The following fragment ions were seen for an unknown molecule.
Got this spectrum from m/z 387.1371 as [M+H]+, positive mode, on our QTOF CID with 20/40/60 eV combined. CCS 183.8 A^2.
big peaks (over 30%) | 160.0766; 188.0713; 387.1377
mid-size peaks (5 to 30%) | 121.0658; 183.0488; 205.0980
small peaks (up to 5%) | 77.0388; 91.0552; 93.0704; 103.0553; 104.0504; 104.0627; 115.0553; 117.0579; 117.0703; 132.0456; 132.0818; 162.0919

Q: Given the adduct [M+H]+, what is the neutral mass? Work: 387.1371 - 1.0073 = 386.1298 Da.
Taking C20H22N2O4S from the 140 candidates at 10 ppm (-0.5 ppm error, RDBE 11).
Given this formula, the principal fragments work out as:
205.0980 C11H13N2O2+, loss of C9H10O2S
188.0713 C11H10NO2+, loss of C9H13NO2S
183.0488 C9H11O2S+, loss of C11H12N2O2
160.0766 C10H10NO+, loss of C10H13NO3S
103.0553 C8H7+, loss of C12H16N2O4S
Product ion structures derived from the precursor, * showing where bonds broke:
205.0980 *NC(=O)c1cccc(N2CCCC2=O)c1
188.0713 *C(=O)c1cccc(N2CCCC2=O)c1
183.0488 *C(C)c1ccc(S(C)(=O)=O)cc1
160.0766 *c1cccc(N2CCCC2=O)c1
Confirmed: CC(NC(=O)c1cccc(N2CCCC2=O)c1)c1ccc(S(C)(=O)=O)cc1 (C20H22N2O4S).
